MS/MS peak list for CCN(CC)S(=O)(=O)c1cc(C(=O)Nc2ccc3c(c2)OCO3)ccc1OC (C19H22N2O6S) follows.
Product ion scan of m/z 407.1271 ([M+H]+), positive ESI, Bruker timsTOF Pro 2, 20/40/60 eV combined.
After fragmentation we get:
72.081 7 C4H10N+
77.039 15 C6H5+
92.026 6 C6H4O+
95.049 7 C6H7O+
104.026 6 C7H4O+
105.034 17 C7H5O+
107.049 7 C7H7O+
133.029 15 C8H5O2+
135.045 19 C8H7O2+
137.024 5
151.040 22
168.996 5 C7H5O3S+
199.006 28 C8H7O4S+
212.039 8 C9H10NO3S+
269.068 11
270.078 63 C15H12NO4+
407.127 100 C19H23N2O6S+
